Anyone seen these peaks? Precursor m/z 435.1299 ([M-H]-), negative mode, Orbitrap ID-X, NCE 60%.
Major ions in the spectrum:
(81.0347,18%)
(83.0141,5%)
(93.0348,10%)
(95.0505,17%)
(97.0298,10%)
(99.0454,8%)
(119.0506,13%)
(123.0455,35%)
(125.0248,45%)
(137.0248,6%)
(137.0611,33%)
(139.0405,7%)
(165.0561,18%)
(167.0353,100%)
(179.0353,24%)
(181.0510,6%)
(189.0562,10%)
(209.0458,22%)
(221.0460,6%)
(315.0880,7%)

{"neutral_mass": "436.1369", "precursor_ion": "C21H23O10-", "fragments": "209.0458 C10H9O5-; 179.0353 C9H7O4-; 167.0353 C8H7O4-; 165.0561 C9H9O3-; 137.0611 C8H9O2-; 125.0248 C6H5O3-; 123.0455 C7H7O2-; 81.0347 C5H5O-", "formula": "C21H24O10", "rdbe": "10", "class": "Linear 1,3-diarylpropanoids", "np_class": "Shikimates and Phenylpropanoids > Flavonoids > Chalcones", "groups": "ketone, phenol, alcohol, benzene ring", "smiles": "O=C(CCc1ccc(O)cc1)c1c(O)cc(O)c(C2OC(CO)C(O)C(O)C2O)c1O", "name": "Nothofagin", "main_family": "Fabaceae"}
